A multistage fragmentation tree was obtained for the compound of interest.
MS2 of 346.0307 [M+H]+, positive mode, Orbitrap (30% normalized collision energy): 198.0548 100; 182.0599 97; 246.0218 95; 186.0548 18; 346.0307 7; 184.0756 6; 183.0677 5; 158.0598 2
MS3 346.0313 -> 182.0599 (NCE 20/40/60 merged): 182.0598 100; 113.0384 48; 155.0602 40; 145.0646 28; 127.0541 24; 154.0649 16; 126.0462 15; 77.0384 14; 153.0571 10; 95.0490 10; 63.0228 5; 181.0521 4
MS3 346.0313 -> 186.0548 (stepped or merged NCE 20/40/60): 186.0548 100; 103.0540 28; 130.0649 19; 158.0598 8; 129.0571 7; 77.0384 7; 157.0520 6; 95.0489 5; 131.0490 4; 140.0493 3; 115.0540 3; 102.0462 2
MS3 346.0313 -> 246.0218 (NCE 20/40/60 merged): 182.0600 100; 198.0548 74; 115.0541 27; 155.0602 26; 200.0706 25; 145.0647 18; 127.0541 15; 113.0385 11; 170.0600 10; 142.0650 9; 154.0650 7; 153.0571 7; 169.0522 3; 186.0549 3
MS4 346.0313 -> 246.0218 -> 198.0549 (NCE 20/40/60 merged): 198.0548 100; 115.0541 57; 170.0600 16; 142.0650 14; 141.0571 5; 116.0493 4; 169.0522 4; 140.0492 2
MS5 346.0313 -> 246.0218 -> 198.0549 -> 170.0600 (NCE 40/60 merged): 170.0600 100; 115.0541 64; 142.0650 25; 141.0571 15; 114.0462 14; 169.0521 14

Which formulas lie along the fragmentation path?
C15H12N3O3S2+ -(C3H4N2O2S2)-> C12H8NO+
C15H12N3O3S2+ -(C3H4N2S)-> C12H8NO3S+ -(OS)-> C12H8NO2+ -(CO)-> C11H8NO+
FORMULA	C15H11N3O3S2
SMILES	O=C1c2cccc3c(S(=O)(=O)Nc4nccs4)ccc(c23)N1C
